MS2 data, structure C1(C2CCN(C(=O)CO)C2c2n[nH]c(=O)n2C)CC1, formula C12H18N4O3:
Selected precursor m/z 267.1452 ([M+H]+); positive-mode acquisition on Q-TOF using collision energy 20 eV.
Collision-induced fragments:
high (>30%) | 110.097 [C7H12N+],168.103 [C9H14NO2+],192.114 [C10H14N3O+],267.146 [C12H19N4O3+]
mid (5-30%) | 100.051 [C3H6N3O+],112.051 [C4H6N3O+],180.114 [C9H14N3O+],209.141 [C10H17N4O+]
low (<5%) | 158.057
CCS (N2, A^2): 159.1
